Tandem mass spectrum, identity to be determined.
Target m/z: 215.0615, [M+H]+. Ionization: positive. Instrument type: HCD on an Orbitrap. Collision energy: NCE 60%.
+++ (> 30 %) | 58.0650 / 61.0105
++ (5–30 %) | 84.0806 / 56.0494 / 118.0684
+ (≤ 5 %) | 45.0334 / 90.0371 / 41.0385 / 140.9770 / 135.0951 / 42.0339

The [M+H]+ assignment implies a neutral mass of 215.0615 - 1.0073 = 214.0542 Da.
Formula: C5H15N2O3PS, +0.6 ppm, RDBE 0 (one of 5 candidates at 5 ppm).
The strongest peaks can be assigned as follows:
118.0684 C5H12NS+, loss of H4NO3P
90.0371 C3H8NS+, loss of C2H8NO3P
84.0806 C5H10N+, loss of H6NO3PS
61.0105 C2H5S+, loss of C3H11N2O3P
58.0650 C3H8N+, loss of C2H8NO3PS
56.0494 C3H6N+, loss of C2H10NO3PS
Top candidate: amifostine, C5H15N2O3PS, SMILES NCCCNCCSP(=O)(O)O
Some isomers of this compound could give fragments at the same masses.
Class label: Organothiophosphorus compounds
